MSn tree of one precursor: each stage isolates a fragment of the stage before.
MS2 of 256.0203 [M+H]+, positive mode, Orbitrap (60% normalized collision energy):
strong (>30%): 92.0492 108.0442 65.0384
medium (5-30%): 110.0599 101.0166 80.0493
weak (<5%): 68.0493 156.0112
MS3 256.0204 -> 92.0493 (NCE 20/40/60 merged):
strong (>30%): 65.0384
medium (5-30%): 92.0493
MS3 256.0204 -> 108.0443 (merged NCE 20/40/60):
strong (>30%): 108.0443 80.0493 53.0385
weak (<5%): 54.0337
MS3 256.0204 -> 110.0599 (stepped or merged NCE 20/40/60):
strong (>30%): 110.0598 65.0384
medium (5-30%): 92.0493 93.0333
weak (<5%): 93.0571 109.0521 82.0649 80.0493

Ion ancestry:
C9H10N3O2S2+ -(C3H4N2O2S2)-> C6H6N+
- What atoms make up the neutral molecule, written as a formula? C9H9N3O2S2
- Structure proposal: Nc1ccc(S(=O)(=O)Nc2nccs2)cc1
- What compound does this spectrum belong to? sulfathiazole
